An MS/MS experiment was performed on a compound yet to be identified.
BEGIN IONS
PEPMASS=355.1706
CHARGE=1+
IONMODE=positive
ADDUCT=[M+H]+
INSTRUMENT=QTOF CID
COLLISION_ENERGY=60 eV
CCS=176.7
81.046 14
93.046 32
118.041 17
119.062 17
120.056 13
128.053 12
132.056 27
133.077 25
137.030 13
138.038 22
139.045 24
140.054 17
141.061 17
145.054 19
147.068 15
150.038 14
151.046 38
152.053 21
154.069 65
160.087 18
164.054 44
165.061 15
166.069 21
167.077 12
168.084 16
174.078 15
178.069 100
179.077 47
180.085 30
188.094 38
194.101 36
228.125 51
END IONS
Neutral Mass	354.1627
Precursor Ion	C18H23N6S+
Fragments	228.125 C12H14N5+; 179.077 C10H13NS+; 178.069 C10H12NS+; 164.054 C9H10NS+; 154.069 C8H12NS+
Formula	C18H22N6S
Rdbe	11
Groups	piperidine, pyrazole, thiazole
Smiles	C1CCN(c2cncc(-n3cccn3)n2)CC1c1nc(C(C)C)cs1
